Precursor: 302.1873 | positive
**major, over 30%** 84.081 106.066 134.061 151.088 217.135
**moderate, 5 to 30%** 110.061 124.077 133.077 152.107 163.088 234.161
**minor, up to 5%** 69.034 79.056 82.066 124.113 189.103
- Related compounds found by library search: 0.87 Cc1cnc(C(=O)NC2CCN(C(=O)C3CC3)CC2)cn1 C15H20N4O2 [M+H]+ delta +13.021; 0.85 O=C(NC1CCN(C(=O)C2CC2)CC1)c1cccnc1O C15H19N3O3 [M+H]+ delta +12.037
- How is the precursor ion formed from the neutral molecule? [M+H]+
- What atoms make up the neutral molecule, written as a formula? C17H23N3O2
- Annotated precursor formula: C17H24N3O2+
- Which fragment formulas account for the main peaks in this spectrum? 217.135 C13H17N2O+; 151.088 C8H11N2O+; 134.061 C8H8NO+; 106.066 C7H8N+; 84.081 C5H10N+
- Degree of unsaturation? 8
- Which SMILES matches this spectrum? CCc1ccnc(C(=O)NC2CCN(C(=O)C3CC3)CC2)c1
- Assigned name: N-(1-cyclopropanecarbonylpiperidin-4-yl)-4-ethylpyridine-2-carboxamide
- Instrument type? Bruker timsTOF Pro 2
- Which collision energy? 40 eV
